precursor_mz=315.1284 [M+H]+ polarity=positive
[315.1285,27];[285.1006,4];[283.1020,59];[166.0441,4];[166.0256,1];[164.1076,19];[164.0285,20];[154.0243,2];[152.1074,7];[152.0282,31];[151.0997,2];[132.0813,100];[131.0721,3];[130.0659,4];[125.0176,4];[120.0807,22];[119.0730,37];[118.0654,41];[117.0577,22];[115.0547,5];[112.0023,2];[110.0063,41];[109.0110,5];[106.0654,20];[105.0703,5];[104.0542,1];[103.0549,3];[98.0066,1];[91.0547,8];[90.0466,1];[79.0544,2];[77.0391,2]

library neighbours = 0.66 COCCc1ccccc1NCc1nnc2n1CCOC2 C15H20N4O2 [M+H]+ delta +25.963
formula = C16H18N4OS
fragments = 283.1020 C15H15N4S+, 164.0285 C7H6N3S+, 152.0282 C6H6N3S+, 132.0813 C9H10N+, 120.0807 C8H10N+, 119.0730 C8H9N+, 118.0654 C8H8N+, 117.0577 C8H7N+
diagnostic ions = 91.0547 = benzyl/tropylium
smiles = COCCc1ccccc1NCc1nc(-c2cccs2)n[nH]1
name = 2-(2-methoxyethyl)-N-{[3-(thiophen-2-yl)-1H-1,2,4-triazol-5-yl]methyl}aniline
instrument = Bruker timsTOF Pro 2
collision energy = 20/40/60 eV combined
ccs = 175.6
